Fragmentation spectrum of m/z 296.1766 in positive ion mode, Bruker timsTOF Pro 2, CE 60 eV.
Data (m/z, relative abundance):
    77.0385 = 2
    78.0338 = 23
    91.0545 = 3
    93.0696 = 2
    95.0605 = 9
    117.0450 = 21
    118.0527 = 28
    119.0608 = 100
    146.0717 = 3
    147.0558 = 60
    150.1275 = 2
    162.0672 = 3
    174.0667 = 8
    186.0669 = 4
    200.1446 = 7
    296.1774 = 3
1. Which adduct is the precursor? [M+H]+
2. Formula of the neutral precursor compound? C18H21N3O
3. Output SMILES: CC12CN(C(=O)c3ccc4nccn4c3)CC1C1CCC2C1
